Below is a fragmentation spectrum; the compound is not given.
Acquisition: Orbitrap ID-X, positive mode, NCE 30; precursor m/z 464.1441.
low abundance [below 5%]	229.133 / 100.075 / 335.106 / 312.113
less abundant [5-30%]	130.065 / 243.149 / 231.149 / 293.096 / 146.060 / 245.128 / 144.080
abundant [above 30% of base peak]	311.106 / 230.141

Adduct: [M+H]+
Neutral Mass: 463.1377
Precursor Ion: C22H24F2N3O4S+
Fragments: 231.149 C14H19N2O+; 230.141 C14H18N2O+; 130.065 C9H8N+
Formula: C22H23F2N3O4S
Rdbe: 12
Groups: amide, sulfone, benzene ring, indole, aryl fluoride
Smiles: CCN(CC)C(=O)Cn1cc(S(=O)(=O)CC(=O)Nc2ccc(F)cc2F)c2ccccc21
